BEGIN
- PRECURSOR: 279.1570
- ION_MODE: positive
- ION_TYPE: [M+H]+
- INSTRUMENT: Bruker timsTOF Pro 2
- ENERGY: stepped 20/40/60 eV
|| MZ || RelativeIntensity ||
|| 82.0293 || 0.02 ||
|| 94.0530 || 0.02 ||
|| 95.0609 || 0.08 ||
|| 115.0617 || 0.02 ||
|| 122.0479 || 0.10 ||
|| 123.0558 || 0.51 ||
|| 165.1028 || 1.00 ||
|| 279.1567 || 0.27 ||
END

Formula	C12H18N6O2
Smiles	CCCn1nc(C)c(C(=O)Nc2n[nH]c(OC)n2)c1C
